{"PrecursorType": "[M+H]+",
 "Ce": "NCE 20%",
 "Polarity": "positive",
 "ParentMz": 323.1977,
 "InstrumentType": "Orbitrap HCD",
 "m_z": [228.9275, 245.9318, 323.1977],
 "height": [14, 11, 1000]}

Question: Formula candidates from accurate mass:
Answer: C14H27FN2O5 (+0.1 ppm), C18H22N6 (-0.5 ppm), C15H31FN2S2 (-2.6 ppm); 13 CHNOPSFCl formulas within 5 ppm
Question: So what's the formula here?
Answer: C18H22N6
